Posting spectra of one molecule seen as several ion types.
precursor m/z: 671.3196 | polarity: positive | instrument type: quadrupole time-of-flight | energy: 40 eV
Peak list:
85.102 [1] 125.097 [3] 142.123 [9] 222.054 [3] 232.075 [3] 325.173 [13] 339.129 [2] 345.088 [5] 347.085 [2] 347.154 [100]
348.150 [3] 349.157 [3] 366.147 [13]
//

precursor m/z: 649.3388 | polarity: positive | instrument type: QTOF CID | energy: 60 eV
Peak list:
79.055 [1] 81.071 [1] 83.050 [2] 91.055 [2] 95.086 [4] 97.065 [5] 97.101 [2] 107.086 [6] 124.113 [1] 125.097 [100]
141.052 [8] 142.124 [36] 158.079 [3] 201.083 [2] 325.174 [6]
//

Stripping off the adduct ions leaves 324.1652 from 671.3196 as [2M+Na]+; 324.1658 from 649.3388 as [2M+H]+.
Formula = C17H22F2N2O2
Fragments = from the [2M+H]+ precursor, 142.124 C8H16NO+, 125.097 C8H13O+, 97.065 C6H9O+, 95.086 C7H11+
Smiles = CC1(C)C(NC(=O)NCCc2cccc(F)c2F)C2CCOC21
